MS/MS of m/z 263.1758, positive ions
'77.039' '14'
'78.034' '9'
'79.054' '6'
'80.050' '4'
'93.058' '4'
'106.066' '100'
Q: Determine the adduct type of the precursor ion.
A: [M+H]+
Q: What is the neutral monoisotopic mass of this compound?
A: 262.1681
Q: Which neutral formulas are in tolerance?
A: C15H22N2O2 (+1.5 ppm), C14H27ClO2 (-5.5 ppm), C8H19FN8O (+7.4 ppm); 7 CHNOPSFCl formulas within 10 ppm
Q: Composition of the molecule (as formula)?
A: C15H22N2O2
Q: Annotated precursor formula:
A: C15H23N2O2+
Q: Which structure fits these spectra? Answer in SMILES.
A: CC(O)C1CCN(C(=O)CCc2ccncc2)CC1
Q: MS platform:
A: Bruker timsTOF Pro 2
Q: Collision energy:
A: 60 eV
Q: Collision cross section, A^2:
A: 168.8
